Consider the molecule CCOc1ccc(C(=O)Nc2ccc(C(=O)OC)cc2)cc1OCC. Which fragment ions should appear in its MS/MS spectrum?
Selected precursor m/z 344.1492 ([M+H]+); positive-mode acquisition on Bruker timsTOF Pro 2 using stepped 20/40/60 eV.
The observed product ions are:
109.029 39
111.044 31
137.024 100
139.076 33 C8H11O2+
165.055 75 C9H9O3+
193.086 72 C11H13O3+
344.150 86 C19H22NO5+
Collision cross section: 191.9
